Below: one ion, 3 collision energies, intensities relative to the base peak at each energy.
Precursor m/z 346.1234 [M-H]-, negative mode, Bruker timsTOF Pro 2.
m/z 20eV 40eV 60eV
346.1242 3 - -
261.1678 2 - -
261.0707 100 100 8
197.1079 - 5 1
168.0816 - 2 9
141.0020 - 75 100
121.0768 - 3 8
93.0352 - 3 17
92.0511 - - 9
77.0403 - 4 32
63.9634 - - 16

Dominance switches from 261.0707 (C13H13N2O2S-) to 141.0020 (C6H5O2S-) across the collision energy range.
fragments: 261.0707 C13H13N2O2S-; 141.0020 C6H5O2S-; 77.0403 C6H5-; 63.9634 O2S-
formula: C17H21N3O3S
smiles: CCCNC(=O)NCc1ccccc1NS(=O)(=O)c1ccccc1
